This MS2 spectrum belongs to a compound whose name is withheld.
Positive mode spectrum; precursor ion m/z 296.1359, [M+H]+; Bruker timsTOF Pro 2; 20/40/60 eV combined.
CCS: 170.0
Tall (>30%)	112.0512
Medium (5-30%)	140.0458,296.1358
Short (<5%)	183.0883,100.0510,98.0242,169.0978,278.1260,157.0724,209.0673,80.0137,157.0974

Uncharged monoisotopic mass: 295.1281
What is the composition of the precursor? C12H18N5O4+
Write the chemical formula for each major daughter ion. 183.0883 C7H11N4O2+, 140.0458 C5H6N3O2+, 112.0512 C4H6N3O+, 100.0510 C3H6N3O+, 98.0242 C4H4NO2+
Write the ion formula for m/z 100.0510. C3H6N3O+
Determine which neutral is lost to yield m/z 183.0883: C5H7NO2
MolecularFormula: C12H17N5O4
What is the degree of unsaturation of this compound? 7
Which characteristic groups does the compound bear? amide; imide
Chemical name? N-[2,5-dioxo-1-(propan-2-yl)pyrrolidin-3-yl]-2-(4-methyl-5-oxo-4,5-dihydro-1H-1,2,4-triazol-1-yl)acetamide
Output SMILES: CC(C)N1C(=O)CC(NC(=O)Cn2ncn(C)c2=O)C1=O
